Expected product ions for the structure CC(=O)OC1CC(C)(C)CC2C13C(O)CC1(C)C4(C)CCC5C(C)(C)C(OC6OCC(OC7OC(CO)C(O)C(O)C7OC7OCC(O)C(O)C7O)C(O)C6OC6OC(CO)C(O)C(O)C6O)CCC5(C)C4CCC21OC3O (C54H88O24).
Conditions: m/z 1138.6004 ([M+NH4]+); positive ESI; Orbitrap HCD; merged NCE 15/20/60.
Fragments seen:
- STRONG, above 30% of base peak: 295.103 [C11H19O9+] / 497.364 [C32H49O4+] / 437.342 / 259.081 [C11H15O7+]
- MEDIUM, 5-30%: 191.180 / 265.092 [C10H17O8+] / 97.028 [C5H5O2+] / 419.333 / 427.146 / 85.028 [C4H5O2+] / 69.033 [C4H5O+] / 455.354 [C30H47O3+]
